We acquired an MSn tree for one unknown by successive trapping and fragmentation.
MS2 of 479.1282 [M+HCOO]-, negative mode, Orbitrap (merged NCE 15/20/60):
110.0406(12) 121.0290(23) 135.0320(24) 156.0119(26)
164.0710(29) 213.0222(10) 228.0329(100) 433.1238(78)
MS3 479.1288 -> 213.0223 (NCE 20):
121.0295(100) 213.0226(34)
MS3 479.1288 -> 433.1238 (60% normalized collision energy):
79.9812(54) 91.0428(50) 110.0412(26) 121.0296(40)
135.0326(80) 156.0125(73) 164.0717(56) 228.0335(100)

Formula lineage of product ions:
C22H24FN2O7S- -(C13H15FN2O3)-> C9H9O4S-
C22H24FN2O7S- -(CH2O2)-> C21H22FN2O5S-
Formula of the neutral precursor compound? C21H23FN2O5S. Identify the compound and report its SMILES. c1(F)ccc(NC(=O)C2CCN(S(=O)(=O)c3cccc(C(=O)OCC)c3)CC2)cc1.
